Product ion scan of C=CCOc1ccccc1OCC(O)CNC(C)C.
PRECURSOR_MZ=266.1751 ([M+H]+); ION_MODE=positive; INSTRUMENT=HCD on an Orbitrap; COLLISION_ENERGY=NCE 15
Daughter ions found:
high (over 30%): 72.081 [C4H10N+], 266.176 [C15H24NO3+]
mid (5 to 30%): 116.107 [C6H14NO+], 225.137 [C12H19NO3+]
low (up to 5%): 98.097 [C6H12N+], 189.091 [C12H13O2+], 206.118 [C12H16NO2+], 248.165 [C15H22NO2+]
